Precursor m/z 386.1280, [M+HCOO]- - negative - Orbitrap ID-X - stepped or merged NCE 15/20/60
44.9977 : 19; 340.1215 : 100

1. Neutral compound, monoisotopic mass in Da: 341.1295
2. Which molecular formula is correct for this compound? C19H20ClN3O
3. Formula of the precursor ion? C20H21ClN3O3-
4. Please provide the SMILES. C(CNCCC(N)=O)(c1ccccc1Cl)c1c[nH]c2ccccc12
